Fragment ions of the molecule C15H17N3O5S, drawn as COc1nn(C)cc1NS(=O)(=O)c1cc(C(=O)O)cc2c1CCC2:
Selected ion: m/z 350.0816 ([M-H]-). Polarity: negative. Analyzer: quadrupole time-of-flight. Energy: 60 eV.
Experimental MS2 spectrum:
|ProductMz|Relative intensity|annotation|
|:-:|:-:|:-:|
|63.9617|63|O2S-|
|79.0166|14||
|94.0404|3|C4H4N3-|
|96.0189|12||
|111.0434|100||
|116.0625|13|C9H8-|
|117.0707|19|C9H9-|
|126.0684|2|C5H8N3O-|
|132.0580|12||
|160.0513|9||
|162.0141|3||
|179.0185|3|C9H7O2S-|
|181.0309|4||
Collision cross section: 185.4
